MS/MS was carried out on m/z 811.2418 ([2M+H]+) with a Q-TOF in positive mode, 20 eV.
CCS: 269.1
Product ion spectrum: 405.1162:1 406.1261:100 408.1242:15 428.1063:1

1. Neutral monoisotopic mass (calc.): 405.1181
2. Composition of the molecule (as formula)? C19H23N3O3S2
3. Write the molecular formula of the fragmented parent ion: C38H47N6O6S4+
